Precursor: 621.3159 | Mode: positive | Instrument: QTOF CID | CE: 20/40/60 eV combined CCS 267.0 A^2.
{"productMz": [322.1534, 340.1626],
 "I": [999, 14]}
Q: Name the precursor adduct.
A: [2M+Na]+
Q: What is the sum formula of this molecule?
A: C17H21N3O2
